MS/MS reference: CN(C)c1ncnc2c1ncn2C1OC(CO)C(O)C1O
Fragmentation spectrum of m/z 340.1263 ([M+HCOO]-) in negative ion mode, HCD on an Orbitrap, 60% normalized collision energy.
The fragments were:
strong (>30%): 44.9978 162.0784
medium (5-30%): 147.0550
